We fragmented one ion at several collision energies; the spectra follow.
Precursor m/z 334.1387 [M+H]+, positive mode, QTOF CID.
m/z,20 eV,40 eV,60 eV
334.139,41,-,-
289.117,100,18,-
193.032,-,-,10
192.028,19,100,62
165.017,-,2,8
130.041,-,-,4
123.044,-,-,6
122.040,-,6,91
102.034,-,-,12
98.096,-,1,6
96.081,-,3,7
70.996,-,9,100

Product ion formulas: 289.117 C16H18FN2S+; 192.028 C10H7FNS+. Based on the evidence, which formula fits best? C17H20FN3OS. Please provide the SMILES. CC1(C(N)=O)CCCCN1Cc1csc(-c2ccccc2F)n1.
